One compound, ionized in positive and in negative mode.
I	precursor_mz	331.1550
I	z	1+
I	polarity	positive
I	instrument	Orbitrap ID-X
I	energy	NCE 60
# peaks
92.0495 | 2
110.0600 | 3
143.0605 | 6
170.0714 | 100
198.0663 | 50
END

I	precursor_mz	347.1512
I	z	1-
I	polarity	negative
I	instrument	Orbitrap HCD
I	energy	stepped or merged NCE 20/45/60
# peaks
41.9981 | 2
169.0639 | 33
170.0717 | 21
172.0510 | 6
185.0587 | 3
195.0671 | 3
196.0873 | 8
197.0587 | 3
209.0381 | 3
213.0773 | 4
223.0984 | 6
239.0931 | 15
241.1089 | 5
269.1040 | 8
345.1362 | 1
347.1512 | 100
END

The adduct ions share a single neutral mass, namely 348.1583 from 331.1550 as [M+H-H2O]+; 348.1585 from 347.1512 as [M-H]-.
Question: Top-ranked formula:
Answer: C20H20N4O2
Question: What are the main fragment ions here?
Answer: from the [M-H]- precursor, 269.1040 C14H13N4O2-, 239.0931 C13H11N4O-, 223.0984 C13H11N4-, 170.0717 C10H8N3-, 169.0639 C10H7N3-
Question: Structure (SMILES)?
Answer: CC(NC(=O)c1ccc(Nc2ncccn2)cc1)C(O)c1ccccc1
